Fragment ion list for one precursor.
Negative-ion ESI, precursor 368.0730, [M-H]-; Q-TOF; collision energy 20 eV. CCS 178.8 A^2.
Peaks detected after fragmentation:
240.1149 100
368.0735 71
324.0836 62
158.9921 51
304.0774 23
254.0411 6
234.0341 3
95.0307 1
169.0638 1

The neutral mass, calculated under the [M-H]- assumption, is 368.0730 + 1.0073 = 369.0803 Da.
Formula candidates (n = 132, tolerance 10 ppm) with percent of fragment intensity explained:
C17H20ClNO4S +0.3 ppm, 100%
C16H20NO5PS +0.8 ppm, 100%
C14H15N3O9 -1.5 ppm, 100%
C9H15F4N3O8 +2.0 ppm, 100%
C15H16FN3O5S +2.2 ppm, 100%
Candidates C15H16FN3O5S and C14H15N3O9 explain the spectrum equally; C15H16FN3O5S is correct (+2.2 ppm, RDBE 9).
Explaining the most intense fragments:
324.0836 C14H15FN3O3S-, loss of carbon dioxide (CO2)
254.0411 C10H9FN3O2S-, loss of C5H6O3
234.0341 C10H8N3O2S-, loss of C5H7FO3
158.9921 C6H4FO2S-, loss of C9H11N3O3
This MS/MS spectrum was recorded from Cc1c(NS(=O)(=O)c2ccc(C(=O)O)cc2F)cnn1C1CCOC1, which has the formula C15H16FN3O5S.
